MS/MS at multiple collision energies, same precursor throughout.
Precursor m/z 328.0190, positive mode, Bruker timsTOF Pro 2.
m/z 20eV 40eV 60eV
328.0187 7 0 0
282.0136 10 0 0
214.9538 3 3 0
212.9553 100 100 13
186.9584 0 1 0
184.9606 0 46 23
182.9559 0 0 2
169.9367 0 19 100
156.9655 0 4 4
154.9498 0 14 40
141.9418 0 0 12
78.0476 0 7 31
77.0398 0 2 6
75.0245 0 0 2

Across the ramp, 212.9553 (C8H6BrO2+) is the base peak at the low end and 169.9367 (C6H3BrO+) at the high end.
{"adduct": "[M+H]+", "formula": "C13H14BrNO4", "smiles": "O=C(O)C1CCCN1C(=O)c1cc(OC)ccc1Br", "name": "(2R)-1-(2-bromo-5-methoxybenzoyl)pyrrolidine-2-carboxylic acid"}
